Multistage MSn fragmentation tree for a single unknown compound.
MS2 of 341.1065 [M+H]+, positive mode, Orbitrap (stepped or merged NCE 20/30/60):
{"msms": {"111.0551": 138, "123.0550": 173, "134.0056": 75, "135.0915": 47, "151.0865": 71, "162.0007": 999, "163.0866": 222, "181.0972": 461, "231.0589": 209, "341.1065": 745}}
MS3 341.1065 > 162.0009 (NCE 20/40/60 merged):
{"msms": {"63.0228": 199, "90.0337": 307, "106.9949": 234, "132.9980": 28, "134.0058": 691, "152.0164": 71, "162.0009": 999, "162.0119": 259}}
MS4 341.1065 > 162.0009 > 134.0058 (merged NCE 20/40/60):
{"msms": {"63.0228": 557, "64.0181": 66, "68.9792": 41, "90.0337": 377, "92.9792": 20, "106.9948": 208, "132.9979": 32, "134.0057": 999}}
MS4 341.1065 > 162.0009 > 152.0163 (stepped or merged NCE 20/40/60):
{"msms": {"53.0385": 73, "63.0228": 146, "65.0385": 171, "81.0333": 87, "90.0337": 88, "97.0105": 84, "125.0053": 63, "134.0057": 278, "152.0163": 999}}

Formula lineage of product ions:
C17H17N4O2S+ -(C9H13N3O)-> C8H4NOS+ -(CO)-> C7H4NS+
Give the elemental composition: C17H16N4O2S. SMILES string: n1csc2cc(C(=O)N3CC(Cn4nc(C)ccc4=O)C3)ccc12.
